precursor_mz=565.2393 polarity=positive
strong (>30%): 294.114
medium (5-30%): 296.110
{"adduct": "[2M+Na]+", "formula": "C13H21NO3S", "precursor_ion": "C26H42N2NaO6S2+", "fragments": "294.114 C13H21NNaO3S+", "instrument": "Bruker timsTOF Pro 2", "collision_energy": "20 eV", "ccs": "221.1"}
